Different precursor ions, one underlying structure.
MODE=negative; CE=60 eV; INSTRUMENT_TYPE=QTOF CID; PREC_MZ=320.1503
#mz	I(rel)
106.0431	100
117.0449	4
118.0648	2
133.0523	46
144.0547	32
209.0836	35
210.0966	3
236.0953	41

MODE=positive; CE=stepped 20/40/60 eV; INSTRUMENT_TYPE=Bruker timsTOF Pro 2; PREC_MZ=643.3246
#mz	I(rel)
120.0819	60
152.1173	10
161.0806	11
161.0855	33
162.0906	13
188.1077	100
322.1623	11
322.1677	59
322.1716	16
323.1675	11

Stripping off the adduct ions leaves 321.1576 from 320.1503 as [M-H]-; 321.1587 from 643.3246 as [2M+H]+.
Q: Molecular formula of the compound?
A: C18H19N5O
Q: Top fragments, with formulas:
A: from the [2M+H]+ precursor, 322.1677 C18H20N5O+, 188.1077 C12H14NO+, 161.0855 C10H11NO+, 120.0819 C8H10N+
Q: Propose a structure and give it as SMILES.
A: Cc1cc(C#N)nc(NC(C)c2ccc(NC(=O)C3CC3)cc2)n1
